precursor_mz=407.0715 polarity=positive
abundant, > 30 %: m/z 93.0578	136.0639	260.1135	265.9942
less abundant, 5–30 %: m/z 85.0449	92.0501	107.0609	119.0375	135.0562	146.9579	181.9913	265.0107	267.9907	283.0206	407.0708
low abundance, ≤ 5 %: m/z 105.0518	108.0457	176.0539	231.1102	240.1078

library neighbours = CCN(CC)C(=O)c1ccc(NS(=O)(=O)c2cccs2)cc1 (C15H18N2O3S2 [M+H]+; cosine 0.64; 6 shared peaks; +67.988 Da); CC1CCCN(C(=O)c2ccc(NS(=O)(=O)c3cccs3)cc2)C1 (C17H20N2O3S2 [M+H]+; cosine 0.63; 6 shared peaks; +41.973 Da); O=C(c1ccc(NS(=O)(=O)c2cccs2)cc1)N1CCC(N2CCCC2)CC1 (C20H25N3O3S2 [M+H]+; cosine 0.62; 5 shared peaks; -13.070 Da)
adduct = [M+H]+
candidate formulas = C13H14Cl2F2N8O (+1.6 ppm), C16H17F3N2O3S2 (+2.4 ppm), C24H19ClS2 (+6.3 ppm), C21H17ClF2O2S (+9.0 ppm); 259 CHNOPSFCl formulas within 10 ppm
formula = C16H17F3N2O3S2
smiles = CCC(CC(F)(F)F)NC(=O)c1ccc(NS(=O)(=O)c2cccs2)cc1
instrument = Bruker timsTOF Pro 2
collision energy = 40 eV
ccs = 194.4
